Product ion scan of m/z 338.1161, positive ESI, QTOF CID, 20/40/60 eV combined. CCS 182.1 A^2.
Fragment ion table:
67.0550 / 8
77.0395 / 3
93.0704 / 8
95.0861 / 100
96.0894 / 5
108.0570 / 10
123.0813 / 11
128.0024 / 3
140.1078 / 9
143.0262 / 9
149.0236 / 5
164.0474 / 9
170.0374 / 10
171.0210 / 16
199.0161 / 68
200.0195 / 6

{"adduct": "[M+H]+", "formula": "C17H20ClNO4", "smiles": "C1(C(=O)NC(C(=O)O)c2ccc(OC)c(Cl)c2)CCC=CCC1", "name": "2-(3-chloro-4-methoxyphenyl)-2-[(cyclohept-4-en-1-yl)formamido]acetic acid"}
